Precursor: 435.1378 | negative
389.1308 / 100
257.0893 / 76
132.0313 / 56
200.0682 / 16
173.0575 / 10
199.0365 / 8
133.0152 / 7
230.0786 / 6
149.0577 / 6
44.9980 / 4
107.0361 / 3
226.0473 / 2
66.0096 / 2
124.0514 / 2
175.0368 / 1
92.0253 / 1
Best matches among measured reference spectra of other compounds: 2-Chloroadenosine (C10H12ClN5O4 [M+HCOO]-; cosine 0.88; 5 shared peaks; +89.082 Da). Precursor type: [M+HCOO]-. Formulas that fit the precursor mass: C15H18N8O5 (-1.1 ppm), C16H22N8S2 (-3.3 ppm), C19H25ClF2O4 (-3.5 ppm); 66 CHNOPSFCl formulas within 5 ppm. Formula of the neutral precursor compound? C15H18N8O5. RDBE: 11. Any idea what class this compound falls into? Nucleosides, nucleotides, and analogues / Purine nucleosides. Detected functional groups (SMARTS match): amide; alcohol; imidazole; pyrazole; pyrimidine. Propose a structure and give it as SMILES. CNC(=O)c1cnn(-c2nc(N)c3ncn(C4OC(CO)C(O)C4O)c3n2)c1. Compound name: Regadenoson. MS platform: Orbitrap ID-X. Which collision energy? merged NCE 15/20/60.
